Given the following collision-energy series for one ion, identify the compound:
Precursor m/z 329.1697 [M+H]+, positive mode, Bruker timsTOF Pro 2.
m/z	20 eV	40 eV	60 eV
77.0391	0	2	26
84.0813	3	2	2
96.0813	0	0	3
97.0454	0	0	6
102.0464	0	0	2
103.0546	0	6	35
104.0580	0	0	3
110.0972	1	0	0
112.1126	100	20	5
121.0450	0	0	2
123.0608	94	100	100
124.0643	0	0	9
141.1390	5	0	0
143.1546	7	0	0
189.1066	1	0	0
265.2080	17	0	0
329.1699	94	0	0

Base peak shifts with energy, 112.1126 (C7H14N+) first, then 123.0608 (C8H8F+) at the top of the ramp.
Question: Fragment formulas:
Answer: 123.0608 C8H8F+; 112.1126 C7H14N+; 103.0546 C8H7+; 77.0391 C6H5+
Question: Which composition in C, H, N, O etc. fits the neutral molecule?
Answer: C16H25FN2O2S
Question: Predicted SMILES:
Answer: Cc1ccc(CS(=O)(=O)N(C)C2CCN(C)C(C)C2)c(F)c1
